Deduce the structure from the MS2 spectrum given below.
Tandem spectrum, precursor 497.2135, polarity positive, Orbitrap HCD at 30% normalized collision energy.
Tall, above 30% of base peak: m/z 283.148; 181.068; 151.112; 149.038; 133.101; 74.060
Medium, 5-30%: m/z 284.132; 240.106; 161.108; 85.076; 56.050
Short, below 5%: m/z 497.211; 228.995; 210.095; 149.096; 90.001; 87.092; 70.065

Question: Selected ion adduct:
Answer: [M+H]+
Question: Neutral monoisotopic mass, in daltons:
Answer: 496.2066
Question: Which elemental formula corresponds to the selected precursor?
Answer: C24H37N2O5S2+
Question: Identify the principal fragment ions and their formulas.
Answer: 181.068 C10H13OS+, 149.038 C4H9N2O2S+, 133.101 C10H13+, 74.060 C3H8NO+, 56.050 C3H6N+
Question: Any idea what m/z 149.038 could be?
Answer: C4H9N2O2S+
Question: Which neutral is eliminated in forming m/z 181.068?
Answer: C14H24N2O4S
Question: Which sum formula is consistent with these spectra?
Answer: C24H36N2O5S2
Question: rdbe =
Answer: 8
Question: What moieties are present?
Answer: alcohol, sulfonamide, benzene ring
Question: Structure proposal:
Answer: Cc1cc(C)c(C)c(S(=O)(=O)NCCN(CCO)S(=O)(=O)c2c(C)c(C)cc(C)c2C)c1C
